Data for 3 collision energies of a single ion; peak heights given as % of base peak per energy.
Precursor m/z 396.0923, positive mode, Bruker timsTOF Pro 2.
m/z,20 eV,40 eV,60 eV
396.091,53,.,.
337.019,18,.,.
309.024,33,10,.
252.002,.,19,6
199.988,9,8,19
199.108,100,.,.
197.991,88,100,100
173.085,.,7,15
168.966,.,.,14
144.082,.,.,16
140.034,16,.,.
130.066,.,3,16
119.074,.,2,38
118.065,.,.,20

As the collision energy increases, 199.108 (C9H15N2O3+) gives way to 197.991 (C8H9BrN+) as the dominant ion.
Question: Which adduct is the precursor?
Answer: [M+H]+
Question: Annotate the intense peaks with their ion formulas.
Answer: 337.019 C14H14BrN2O3+, 309.024 C13H14BrN2O2+, 252.002 C11H11BrNO+, 199.108 C9H15N2O3+, 197.991 C8H9BrN+, 173.085 C11H11NO+, 168.966 C7H6Br+, 144.082 C10H10N+
Question: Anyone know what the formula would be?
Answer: C17H22BrN3O3
Question: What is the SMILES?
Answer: CCCNC(=O)CNC(=O)C1CC(=O)N(c2ccc(Br)c(C)c2)C1
